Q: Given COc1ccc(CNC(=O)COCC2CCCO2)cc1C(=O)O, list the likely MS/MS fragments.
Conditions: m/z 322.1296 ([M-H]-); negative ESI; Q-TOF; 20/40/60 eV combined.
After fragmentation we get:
Big peaks (30-100%): 119.0502 158.0825. Mid-size peaks (5-30%): 74.0243 98.0610 100.0773 101.0607 148.0764 164.0716 172.1125 194.0821 248.1293 278.1397 322.1298. Small peaks (0-5%): 73.0290 77.0409 106.0662 202.1235 276.1237.
CCS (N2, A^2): 174.2
